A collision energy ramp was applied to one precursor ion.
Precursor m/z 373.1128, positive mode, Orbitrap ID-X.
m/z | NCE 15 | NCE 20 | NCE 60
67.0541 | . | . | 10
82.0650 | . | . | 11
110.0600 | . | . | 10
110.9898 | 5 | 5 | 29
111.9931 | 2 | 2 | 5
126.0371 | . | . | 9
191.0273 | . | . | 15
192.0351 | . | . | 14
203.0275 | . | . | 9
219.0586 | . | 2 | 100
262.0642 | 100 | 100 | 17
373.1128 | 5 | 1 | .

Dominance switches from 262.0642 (C12H12N3O2S+) to 219.0586 (C11H11N2OS+) across the collision energy range.
Q: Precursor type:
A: [M+H]+
Q: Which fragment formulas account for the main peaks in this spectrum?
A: 262.0642 C12H12N3O2S+, 219.0586 C11H11N2OS+, 192.0351 C9H8N2OS+, 191.0273 C9H7N2OS+, 110.0600 C6H8NO+, 82.0650 C5H8N+, 67.0541 C5H7+
Q: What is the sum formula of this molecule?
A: C18H17FN4O2S
Q: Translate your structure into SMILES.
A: O=C(Nc1ccc(F)cc1)N1CCC(c2nnc(-c3ccco3)s2)CC1
